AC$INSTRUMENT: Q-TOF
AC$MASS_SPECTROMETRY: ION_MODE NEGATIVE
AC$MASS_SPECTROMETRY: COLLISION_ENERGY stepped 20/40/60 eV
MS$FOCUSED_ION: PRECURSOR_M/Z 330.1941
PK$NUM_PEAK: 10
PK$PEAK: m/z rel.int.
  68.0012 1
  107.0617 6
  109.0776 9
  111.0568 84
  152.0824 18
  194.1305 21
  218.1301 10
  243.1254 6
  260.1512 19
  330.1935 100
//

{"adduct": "[M-H]-", "formula": "C17H25N5O2", "smiles": "C1(c2noc(C(C)C)n2)CCCN(C(=O)c2c[nH]c(C(C)C)n2)C1"}
